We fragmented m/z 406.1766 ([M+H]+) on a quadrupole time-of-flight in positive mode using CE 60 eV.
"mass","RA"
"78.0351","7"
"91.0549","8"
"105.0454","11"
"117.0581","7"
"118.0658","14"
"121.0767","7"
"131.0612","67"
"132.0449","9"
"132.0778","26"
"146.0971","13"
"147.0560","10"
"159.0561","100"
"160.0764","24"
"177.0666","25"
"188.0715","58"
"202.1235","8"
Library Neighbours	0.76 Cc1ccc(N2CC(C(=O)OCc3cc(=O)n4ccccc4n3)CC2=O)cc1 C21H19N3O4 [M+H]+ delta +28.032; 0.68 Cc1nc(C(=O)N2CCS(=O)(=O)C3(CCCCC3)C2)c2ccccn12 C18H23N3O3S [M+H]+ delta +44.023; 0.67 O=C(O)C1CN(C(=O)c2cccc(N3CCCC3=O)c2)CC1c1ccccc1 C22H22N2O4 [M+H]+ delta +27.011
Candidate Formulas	C15H25ClFN7O3 (+0.4 ppm), C23H23N3O4 (+1.2 ppm), C20H27ClF3NO2 (+2.7 ppm), C16H23ClF3N7 (+9.3 ppm); 119 CHNOPSFCl formulas within 10 ppm
Formula	C23H23N3O4
Smiles	c1cc(N2CCC(C(=O)OCc3cc(=O)n4ccccc4n3)C2=O)ccc1C(C)C
